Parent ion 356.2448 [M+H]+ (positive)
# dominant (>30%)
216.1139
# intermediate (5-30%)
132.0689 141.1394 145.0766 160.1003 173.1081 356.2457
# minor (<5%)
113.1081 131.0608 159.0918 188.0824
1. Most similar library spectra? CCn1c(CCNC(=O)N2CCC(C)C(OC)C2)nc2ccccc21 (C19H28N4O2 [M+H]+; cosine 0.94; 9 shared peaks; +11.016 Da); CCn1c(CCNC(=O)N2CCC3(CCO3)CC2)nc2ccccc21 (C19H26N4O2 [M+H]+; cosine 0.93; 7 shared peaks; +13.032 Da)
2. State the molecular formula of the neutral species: C20H29N5O
3. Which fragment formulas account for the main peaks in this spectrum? 216.1139 C12H14N3O+, 141.1394 C8H17N2+, 132.0689 C8H8N2+
4. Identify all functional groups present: tertiary amine; urea; benzene ring; pyrrolidine; imidazole
5. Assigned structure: O=C(NCCc1nc2ccccc2n1CC)N1CCC(N2CCCC2)C1
6. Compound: N-[2-(1-ethyl-1H-1,3-benzodiazol-2-yl)ethyl]-[1,3'-bipyrrolidine]-1'-carboxamide
7. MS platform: Bruker timsTOF Pro 2
8. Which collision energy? stepped 20/40/60 eV
9. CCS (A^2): 193.2
